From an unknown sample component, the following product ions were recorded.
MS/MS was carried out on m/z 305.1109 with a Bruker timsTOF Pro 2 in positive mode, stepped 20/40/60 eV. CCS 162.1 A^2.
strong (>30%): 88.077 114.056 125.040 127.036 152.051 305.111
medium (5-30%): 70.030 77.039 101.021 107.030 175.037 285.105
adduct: [M+H]+
formula: C13H15F3N2O3
rdbe: 6
smiles: O=C(NCc1c(F)cccc1OC(F)F)N1CCOCC1
